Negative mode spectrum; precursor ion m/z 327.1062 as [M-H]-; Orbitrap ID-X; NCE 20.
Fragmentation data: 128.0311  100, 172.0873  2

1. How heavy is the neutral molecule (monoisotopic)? 328.1136
2. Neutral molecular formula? C17H14F2N4O
3. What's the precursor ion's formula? C17H13F2N4O-
4. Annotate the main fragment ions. 128.0311 C6H4F2N-
5. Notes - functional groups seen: urea, benzene ring, pyrazole, aryl fluoride
6. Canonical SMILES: Cn1ncc(NC(=O)Nc2ccc(F)cc2F)c1-c1ccccc1
